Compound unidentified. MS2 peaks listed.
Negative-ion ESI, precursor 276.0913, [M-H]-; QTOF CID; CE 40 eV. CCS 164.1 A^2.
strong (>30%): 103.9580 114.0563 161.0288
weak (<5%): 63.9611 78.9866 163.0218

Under [M-H]-, neutral M equals 276.0913 + 1.0073 = 277.0986 Da.
Entry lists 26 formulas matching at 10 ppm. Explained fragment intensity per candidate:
C11H19NO5S +0.7 ppm, 99%
C12H21ClNO2P -4.6 ppm, 97%
C9H18F3NO3S +9.5 ppm, 99%
Equal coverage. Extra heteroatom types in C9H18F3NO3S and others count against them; C11H19NO5S stands (+0.7 ppm, RDBE 3).
Fragment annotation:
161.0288 C6H9O3S-, loss of C5H9NO2
114.0563 C5H8NO2-, loss of C6H10O3S
103.9580 C2O3S-, loss of C9H18NO2
Rough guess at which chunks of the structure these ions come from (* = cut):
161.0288 *C(=O)CS(=O)(=O)C(C)(C)C
114.0563 *N1CCC(C(=O)O)C1
103.9580 *C(=O)CS(*)(=O)=O
Identified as 1-[2-(2-methylpropane-2-sulfonyl)acetyl]pyrrolidine-3-carboxylic acid (C11H19NO5S); SMILES: CC(C)(C)S(=O)(=O)CC(=O)N1CCC(C(=O)O)C1
